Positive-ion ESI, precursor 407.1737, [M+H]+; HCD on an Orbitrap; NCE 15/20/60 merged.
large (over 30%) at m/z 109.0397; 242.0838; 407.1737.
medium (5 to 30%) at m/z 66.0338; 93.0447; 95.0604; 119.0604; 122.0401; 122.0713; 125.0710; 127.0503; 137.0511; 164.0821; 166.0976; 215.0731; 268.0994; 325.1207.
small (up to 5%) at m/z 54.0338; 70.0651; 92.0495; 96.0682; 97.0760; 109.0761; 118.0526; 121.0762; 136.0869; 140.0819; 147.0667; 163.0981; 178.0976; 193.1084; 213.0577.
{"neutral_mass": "406.1666", "fragments": "242.0838 C12H9FN5+; 215.0731 C11H8FN4+; 166.0976 C8H12N3O+; 122.0713 C6H8N3+; 109.0397 C5H5N2O+", "formula": "C20H19FN8O", "groups": "amide, aniline nitrogen, benzene ring, pyrazole, aryl fluoride", "smiles": "CN(C(=O)c1ccn(C)n1)C1CN(c2ccc3nnc(-c4cccc(F)c4)n3n2)C1"}
